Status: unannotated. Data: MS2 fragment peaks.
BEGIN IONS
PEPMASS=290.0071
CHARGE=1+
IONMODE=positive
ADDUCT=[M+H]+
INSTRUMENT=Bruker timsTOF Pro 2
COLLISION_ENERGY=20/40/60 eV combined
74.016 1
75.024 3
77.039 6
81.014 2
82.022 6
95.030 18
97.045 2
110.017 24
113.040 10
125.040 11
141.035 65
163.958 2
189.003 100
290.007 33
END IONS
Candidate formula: C9H8FN3O3S2
Top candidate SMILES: c1(OC)ccc(S(=O)(=O)Nc2nncs2)c(F)c1
